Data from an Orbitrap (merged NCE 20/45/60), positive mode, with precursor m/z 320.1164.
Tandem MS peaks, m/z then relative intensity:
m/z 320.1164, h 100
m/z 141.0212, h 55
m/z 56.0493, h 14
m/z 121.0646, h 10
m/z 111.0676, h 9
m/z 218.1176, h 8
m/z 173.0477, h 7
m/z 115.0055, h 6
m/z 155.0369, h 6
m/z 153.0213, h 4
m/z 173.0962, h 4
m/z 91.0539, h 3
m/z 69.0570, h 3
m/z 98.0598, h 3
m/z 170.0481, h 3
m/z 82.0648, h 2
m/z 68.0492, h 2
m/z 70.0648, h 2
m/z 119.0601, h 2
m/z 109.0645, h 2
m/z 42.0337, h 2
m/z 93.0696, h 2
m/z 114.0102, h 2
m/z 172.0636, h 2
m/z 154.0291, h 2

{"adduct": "[M+H]+", "formula": "C16H18ClN3O2", "smiles": "Cc1cccc(OCC(=O)N2CC(Cn3cc(Cl)cn3)C2)c1", "name": "1-{3-[(4-chloro-1H-pyrazol-1-yl)methyl]azetidin-1-yl}-2-(3-methylphenoxy)ethan-1-one"}
